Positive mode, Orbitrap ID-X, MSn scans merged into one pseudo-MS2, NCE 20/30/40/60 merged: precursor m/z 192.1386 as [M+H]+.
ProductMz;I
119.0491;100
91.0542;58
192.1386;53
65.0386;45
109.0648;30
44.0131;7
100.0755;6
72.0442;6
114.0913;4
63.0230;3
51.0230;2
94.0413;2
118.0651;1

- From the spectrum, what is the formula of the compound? C12H17NO
- Report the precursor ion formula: C12H18NO+
- Assign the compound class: Toluenes
- SMILES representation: Cc1cccc(C(=O)N(CC)CC)c1
- Proper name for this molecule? Diethyltoluamide
